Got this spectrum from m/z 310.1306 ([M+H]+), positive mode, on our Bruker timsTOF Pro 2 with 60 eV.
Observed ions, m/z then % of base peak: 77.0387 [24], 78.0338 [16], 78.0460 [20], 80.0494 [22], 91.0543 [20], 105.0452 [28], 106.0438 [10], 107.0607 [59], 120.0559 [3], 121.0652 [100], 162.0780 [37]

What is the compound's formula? C16H15N5O2. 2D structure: COc1ccc(CC(=O)Nc2nnc(-c3ccccn3)[nH]2)cc1. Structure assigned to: 2-(4-methoxyphenyl)-N-[5-(pyridin-2-yl)-4H-1,2,4-triazol-3-yl]acetamide.
